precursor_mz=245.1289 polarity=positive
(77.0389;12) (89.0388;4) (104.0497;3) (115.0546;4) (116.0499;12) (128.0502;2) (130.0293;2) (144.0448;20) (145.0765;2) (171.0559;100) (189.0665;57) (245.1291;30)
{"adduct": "[M+H]+", "formula": "C14H16N2O2", "fragments": "189.0665 C10H9N2O2+; 171.0559 C10H7N2O+; 104.0497 C7H6N+; 77.0389 C6H5+", "rdbe": "8", "smiles": "CC(C)Cn1ncc(C(=O)O)c1-c1ccccc1", "instrument": "Bruker timsTOF Pro 2", "collision_energy": "20/40/60 eV combined", "ccs": "155.0"}
